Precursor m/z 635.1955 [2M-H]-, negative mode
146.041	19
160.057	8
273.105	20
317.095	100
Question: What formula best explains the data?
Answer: C16H15FN2O4
Question: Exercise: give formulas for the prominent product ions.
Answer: 317.095 C16H14FN2O4-, 146.041 C9H5FN-
Question: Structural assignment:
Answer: O=C(O)CC1COCCN1C(=O)c1cc(F)cc2cccnc12
Question: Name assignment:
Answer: 2-[4-(6-fluoroquinoline-8-carbonyl)morpholin-3-yl]acetic acid
Question: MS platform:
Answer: Bruker timsTOF Pro 2
Question: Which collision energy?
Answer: 20/40/60 eV combined
Question: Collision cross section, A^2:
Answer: 231.4
